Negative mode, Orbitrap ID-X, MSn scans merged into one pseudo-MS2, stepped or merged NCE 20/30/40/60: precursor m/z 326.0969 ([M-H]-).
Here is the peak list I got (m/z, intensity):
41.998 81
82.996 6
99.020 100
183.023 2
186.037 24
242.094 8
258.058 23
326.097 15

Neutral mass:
327.1041
What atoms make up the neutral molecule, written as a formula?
C17H17N3O2S
Neutral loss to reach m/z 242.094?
C4H4S
2D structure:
O=C(CNC(=O)c1cccs1)NCCc1c[nH]c2ccccc12
